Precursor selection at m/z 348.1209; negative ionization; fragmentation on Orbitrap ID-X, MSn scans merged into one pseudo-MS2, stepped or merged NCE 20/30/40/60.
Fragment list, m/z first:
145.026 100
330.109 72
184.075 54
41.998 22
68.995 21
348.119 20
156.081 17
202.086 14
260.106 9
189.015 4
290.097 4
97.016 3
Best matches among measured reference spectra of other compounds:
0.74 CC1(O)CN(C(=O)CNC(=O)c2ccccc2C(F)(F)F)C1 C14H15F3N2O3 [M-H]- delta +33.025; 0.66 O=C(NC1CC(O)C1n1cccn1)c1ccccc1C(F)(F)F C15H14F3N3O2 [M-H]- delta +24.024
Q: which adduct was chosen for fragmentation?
[M-H]-
Formula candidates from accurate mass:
C13H20FN3O7 (-1.0 ppm), C19H18F3NO2 (-2.3 ppm), C14H21F2N3O3S (+2.9 ppm), C11H21Cl2N9 (-4.4 ppm), C12H23F3NO5P (+4.5 ppm); 39 CHNOPSFCl formulas within 5 ppm
Provide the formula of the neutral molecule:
C19H18F3NO2
Fragment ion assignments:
330.109 C19H15F3NO-; 184.075 C12H10NO-; 145.026 C7H4F3-
Tentative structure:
O=C(NCC1(O)CCc2ccccc2C1)c1ccccc1C(F)(F)F
